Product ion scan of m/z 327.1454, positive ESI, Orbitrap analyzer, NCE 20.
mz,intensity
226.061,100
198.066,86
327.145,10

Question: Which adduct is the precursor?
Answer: [M+H]+
Question: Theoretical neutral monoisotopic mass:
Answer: 326.1379
Question: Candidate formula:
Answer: C17H18N4O3
Question: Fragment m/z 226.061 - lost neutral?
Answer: C5H11NO
Question: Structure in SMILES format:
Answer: C1(CNC(=O)Cn2c(-c3nnco3)cc3ccccc32)CCCO1
